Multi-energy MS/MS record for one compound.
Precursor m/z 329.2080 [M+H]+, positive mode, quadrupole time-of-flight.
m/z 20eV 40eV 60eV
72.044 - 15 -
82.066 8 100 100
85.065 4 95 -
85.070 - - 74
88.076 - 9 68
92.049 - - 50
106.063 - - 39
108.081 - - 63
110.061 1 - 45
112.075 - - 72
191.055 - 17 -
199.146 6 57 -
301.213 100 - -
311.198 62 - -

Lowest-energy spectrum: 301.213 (C16H25N6+) on top. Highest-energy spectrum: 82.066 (C5H8N+) on top.
{"formula": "C17H24N6O", "smiles": "CN(C)C1CCN(C(=O)Nc2cnn(Cc3ccccn3)c2)CC1"}
